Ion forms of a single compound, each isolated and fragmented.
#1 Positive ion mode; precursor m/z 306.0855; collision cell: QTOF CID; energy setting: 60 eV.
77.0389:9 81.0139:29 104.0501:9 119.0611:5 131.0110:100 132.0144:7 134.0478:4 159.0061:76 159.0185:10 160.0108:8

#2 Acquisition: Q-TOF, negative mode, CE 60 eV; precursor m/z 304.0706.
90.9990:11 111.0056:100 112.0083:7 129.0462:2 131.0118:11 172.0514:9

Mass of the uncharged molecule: 305.0782 from 306.0855 as [M+H]+; 305.0779 from 304.0706 as [M-H]-.
FORMULA: C15H10F3N3O
FRAGMENTS: from the [M-H]- precursor, 172.0514 C9H6N3O-, 131.0118 C6H2F3-, 111.0056 C6HF2-, 90.9990 C6F-
SMILES: Cc1cc(NC(=O)c2c(F)ccc(F)c2F)cc2[nH]ncc12
